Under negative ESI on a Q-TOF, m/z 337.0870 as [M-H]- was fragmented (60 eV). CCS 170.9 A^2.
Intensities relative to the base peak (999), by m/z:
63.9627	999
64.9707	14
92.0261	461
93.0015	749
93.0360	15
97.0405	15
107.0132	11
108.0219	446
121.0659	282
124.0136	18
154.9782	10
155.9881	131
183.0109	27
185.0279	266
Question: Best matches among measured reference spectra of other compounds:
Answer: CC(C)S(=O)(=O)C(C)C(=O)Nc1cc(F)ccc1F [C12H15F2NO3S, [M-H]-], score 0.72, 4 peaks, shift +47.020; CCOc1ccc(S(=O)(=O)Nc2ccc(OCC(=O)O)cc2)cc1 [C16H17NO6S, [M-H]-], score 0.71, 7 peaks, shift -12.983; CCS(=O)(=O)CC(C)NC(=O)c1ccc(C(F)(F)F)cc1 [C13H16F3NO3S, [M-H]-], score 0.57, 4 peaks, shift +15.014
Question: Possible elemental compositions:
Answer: C10H17Cl2FN8 (+1.6 ppm), C15H18N2O5S (+1.9 ppm), C10H19ClN6O3S (+4.4 ppm); 95 CHNOPSFCl formulas within 10 ppm
Question: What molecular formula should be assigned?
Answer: C15H18N2O5S
Question: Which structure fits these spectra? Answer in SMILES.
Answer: CCOc1ccc(S(=O)(=O)C(C)C(=O)Nc2cc(C)no2)cc1
